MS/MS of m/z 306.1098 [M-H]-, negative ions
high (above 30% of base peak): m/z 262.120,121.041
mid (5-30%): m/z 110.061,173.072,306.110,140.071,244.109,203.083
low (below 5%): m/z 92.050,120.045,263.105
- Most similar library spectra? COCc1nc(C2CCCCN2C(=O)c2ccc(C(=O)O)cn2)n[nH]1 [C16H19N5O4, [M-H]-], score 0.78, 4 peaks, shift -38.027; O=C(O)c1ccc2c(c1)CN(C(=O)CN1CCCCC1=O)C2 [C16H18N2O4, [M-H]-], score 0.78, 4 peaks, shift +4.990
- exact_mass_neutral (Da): 307.1168
- Candidate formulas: C14H17N3O5 (+0.8 ppm), C9H20F3N3O3S (-2.2 ppm), C7H20ClF2N7S (+4.3 ppm); 36 CHNOPSFCl formulas within 10 ppm
- Identify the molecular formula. C14H17N3O5
- Formula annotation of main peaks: 262.120 C13H16N3O3-; 244.109 C13H14N3O2-; 203.083 C11H11N2O2-; 173.072 C10H9N2O-; 140.071 C7H10NO2-; 121.041 C6H5N2O-; 110.061 C6H8NO-
- Predicted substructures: carboxylic acid, amide, pyridine
- Elucidated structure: NC(=O)CC1(NC(=O)c2cccc(C(=O)O)n2)CCOCC1
- Which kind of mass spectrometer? Bruker timsTOF Pro 2
- Collision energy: stepped 20/40/60 eV
- CCS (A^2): 170.2
